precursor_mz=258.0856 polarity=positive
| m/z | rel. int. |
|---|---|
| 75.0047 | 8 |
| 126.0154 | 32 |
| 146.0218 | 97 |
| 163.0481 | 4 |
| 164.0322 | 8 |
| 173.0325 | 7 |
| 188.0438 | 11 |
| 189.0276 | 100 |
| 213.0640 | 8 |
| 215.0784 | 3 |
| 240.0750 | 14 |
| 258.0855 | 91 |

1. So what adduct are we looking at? [M+H]+
2. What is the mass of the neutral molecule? 257.0776
3. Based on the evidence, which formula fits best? C11H10F3N3O
4. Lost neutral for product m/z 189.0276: C4H7N
5. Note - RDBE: 7
6. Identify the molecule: 2-cyano-2,2-dimethyl-N-[4-(trifluoromethyl)pyridin-2-yl]acetamide
7. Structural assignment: c1(NC(=O)C(C)(C)C#N)cc(C(F)(F)F)ccn1
8. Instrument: Bruker timsTOF Pro 2
9. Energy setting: 20/40/60 eV combined
10. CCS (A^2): 156.7
